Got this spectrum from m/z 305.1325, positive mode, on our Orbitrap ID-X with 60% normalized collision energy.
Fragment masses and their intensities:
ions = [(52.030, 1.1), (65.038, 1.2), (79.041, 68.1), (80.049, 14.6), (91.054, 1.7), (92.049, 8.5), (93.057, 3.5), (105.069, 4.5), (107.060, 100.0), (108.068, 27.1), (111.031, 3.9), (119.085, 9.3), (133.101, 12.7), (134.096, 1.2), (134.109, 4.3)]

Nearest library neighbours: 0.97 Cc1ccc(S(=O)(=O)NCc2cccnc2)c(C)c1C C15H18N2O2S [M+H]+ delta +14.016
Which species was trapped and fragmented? [M+H]+
Which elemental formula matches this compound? C16H20N2O2S
Name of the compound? (3-pyridylmethyl)[(2,3,4,5-tetramethylphenyl)sulfonyl]amine
Which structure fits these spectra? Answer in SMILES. Cc1cc(S(=O)(=O)NCc2cccnc2)c(C)c(C)c1C
